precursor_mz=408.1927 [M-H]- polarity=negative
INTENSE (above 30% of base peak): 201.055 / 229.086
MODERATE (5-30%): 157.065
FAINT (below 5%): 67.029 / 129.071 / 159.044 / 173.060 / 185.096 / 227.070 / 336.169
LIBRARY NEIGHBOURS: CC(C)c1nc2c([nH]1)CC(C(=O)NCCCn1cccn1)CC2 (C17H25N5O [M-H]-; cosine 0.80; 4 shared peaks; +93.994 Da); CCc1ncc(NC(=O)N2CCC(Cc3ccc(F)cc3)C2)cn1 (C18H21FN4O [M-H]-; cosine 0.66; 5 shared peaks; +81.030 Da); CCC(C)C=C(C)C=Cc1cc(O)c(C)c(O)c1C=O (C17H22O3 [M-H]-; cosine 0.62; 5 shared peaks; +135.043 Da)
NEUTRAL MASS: 409.2002
CANDIDATE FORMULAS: C15H28F5N3O4 (-0.1 ppm), C23H27N3O4 (-0.4 ppm), C12H30ClF2N7O4 (-3.9 ppm); 47 CHNOPSFCl formulas within 5 ppm
FORMULA: C23H27N3O4
FRAGMENTS: 229.086 C14H13O3-; 201.055 C12H9O3-; 157.065 C11H9O-
SMILES: Cc1c(OC(C)C(=O)NCCCn2ccnc2)ccc2c3c(c(=O)oc12)CCCC3
INSTRUMENT: Orbitrap ID-X, MSn scans merged into one pseudo-MS2
COLLISION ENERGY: NCE 20/30/40/60 merged
